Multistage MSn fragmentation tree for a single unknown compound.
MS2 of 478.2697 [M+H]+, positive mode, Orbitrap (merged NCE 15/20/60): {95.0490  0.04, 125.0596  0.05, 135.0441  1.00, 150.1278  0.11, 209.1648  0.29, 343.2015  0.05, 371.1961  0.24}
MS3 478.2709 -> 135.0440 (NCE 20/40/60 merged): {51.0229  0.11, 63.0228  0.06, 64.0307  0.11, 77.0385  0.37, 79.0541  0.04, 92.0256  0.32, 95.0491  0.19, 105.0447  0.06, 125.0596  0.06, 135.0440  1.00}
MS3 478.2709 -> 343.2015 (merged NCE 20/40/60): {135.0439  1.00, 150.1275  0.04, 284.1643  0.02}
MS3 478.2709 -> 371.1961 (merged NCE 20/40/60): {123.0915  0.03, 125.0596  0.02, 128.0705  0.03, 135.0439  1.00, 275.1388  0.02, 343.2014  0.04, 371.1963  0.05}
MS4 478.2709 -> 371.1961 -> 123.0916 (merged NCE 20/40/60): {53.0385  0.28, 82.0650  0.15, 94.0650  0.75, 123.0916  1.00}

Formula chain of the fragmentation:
C28H36N3O4+ -(C20H29N3O2)-> C8H7O2+
C28H36N3O4+ -(C8H9NO)-> C20H27N2O3+
C28H36N3O4+ -(C7H9N)-> C21H27N2O4+ -(C14H16O4)-> C7H11N2+
{"formula": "C28H35N3O4", "smiles": "COc1ccc(C(=O)N(C2CCCC2)C2(C(=O)NCc3ccccc3)CCN(C(C)=O)CC2)cc1", "name": "1-ACETYL-N-BENZYL-4-(N-CYCLOPENTYL4-METHOXYBENZAMIDO)PIPERIDINE-4-CARBOXAMIDE"}
